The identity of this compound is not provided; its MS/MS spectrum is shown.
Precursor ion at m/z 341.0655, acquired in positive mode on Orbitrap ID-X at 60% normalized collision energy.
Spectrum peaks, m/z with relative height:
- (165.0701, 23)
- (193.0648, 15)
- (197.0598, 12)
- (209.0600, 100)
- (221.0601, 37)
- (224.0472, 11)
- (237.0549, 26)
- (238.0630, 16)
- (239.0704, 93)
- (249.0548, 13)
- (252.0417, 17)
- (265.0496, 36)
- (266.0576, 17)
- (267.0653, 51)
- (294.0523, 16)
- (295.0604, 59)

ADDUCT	[M+H]+
FORMULA	C18H12O7
SMILES	COc1c2c(cc3oc4cccc(O)c4c(=O)c13)OC1OC=CC21O
NAME	Austocystin I
